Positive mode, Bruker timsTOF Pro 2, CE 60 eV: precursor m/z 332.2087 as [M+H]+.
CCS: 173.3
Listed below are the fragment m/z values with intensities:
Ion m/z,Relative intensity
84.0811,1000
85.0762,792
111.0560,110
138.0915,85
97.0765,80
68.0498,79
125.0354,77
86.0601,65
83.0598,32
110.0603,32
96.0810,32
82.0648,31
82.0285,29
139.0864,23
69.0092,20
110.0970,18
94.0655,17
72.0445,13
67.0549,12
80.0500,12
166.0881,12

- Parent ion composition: C17H26N5O2+
- Interpreted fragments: 138.0915 C8H12NO+; 111.0560 C5H7N2O+; 97.0765 C5H9N2+; 85.0762 C4H9N2+; 84.0811 C5H10N+
- Which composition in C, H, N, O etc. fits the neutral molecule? C17H25N5O2
- What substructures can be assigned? amide, piperidine, pyrazole
- Resolved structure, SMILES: CCCc1noc(CCC(=O)N2CCCC(n3cc(C)cn3)C2)n1
